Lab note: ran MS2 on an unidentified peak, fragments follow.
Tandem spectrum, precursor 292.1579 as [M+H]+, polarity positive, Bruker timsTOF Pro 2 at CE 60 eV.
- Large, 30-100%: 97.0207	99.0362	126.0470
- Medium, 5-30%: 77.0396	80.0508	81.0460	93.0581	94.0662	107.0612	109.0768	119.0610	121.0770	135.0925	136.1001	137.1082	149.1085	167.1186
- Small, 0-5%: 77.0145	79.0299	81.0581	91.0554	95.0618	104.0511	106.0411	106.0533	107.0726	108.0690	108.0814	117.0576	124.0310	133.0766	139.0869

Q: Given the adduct [M+H]+, what is the neutral mass? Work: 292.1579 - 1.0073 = 291.1506 Da.
Taking C14H18FN5O from the 16 candidates at 10 ppm (+3.7 ppm error, RDBE 8).
Formulas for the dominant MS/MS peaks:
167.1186 C9H15N2O+, loss of C5H4FN3
126.0470 C5H5FN3+, loss of C9H14N2O
99.0362 C4H4FN2+, loss of C10H15N3O
97.0207 C4H2FN2+, loss of C10H17N3O
Assign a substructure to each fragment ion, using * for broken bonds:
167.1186 *C1CCOC1c1cnn(CC)c1
126.0470 *CNc1ncc(F)cn1
99.0362 *c1ncc(F)cn1
97.0207 *c1ncc(F)cn1
All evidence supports C14H18FN5O with the connectivity CCn1cc(C2OCCC2CNc2ncc(F)cn2)cn1.
